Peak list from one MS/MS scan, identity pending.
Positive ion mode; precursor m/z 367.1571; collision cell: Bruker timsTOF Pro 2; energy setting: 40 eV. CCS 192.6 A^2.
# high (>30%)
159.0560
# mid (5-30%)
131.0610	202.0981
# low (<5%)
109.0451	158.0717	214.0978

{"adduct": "[M+H]+", "formula": "C20H19FN4O2", "groups": "amide, lactam, benzene ring, imidazole, aryl fluoride", "smiles": "Cn1cnc2cc(C(=O)NC3CCN(Cc4ccc(F)cc4)C3=O)ccc21"}
